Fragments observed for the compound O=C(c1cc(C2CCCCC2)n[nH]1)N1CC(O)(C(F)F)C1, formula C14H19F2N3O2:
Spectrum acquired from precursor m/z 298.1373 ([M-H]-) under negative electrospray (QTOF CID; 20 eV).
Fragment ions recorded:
strong (>30%): 105.046 214.135 230.130 258.125 278.131 298.137
medium (5-30%): 241.116 246.124
CCS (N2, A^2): 173.2
